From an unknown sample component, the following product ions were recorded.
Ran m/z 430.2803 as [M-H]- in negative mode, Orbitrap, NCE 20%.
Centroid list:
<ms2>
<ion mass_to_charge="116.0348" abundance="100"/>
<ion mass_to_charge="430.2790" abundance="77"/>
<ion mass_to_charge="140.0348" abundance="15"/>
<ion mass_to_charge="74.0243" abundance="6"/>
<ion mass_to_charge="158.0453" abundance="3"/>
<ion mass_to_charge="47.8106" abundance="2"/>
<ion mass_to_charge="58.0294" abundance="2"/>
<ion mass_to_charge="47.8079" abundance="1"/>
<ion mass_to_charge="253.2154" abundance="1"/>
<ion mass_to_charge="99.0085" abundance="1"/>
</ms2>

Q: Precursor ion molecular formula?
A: C22H40NO7-
Q: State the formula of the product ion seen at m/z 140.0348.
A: C6H6NO3-
Q: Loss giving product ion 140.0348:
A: C16H34O4
Q: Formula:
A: C22H41NO7
Q: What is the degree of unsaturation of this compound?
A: 3
Q: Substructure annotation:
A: carboxylic acid, ester, alcohol, primary amine
Q: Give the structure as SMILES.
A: CCCCCCC(O)CCCCCCC=CC(O)C(OC(C)=O)C(O)C(N)C(=O)O
Q: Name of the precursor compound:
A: Fumifungin
